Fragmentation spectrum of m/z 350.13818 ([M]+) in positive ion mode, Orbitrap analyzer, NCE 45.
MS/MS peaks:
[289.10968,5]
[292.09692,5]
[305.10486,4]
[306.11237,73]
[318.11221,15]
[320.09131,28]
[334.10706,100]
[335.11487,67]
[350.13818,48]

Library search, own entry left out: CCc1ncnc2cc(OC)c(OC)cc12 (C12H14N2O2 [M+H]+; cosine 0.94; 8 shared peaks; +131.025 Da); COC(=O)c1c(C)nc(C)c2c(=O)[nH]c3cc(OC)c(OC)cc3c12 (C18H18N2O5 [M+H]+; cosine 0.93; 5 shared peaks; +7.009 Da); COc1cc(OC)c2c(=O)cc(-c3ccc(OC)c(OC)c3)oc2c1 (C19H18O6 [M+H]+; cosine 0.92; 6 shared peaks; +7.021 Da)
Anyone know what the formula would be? C21H20NO4+
Determine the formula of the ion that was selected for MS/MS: C21H20NO4+
Note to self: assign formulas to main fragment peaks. 335.11487 C20H17NO4+, 334.10706 C20H16NO4+, 320.09131 C19H14NO4+, 318.11221 C20H16NO3+, 306.11237 C19H16NO3+, 305.10486 C19H15NO3+, 292.09692 C18H14NO3+, 289.10968 C19H15NO2+
Compound: 13-Methylberberine
Structure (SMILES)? c1c2c(OC)c(OC)ccc2c(C)c2[n+]1CCc1cc3c(cc1-2)OCO3
Organism(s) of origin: Corydalis solida
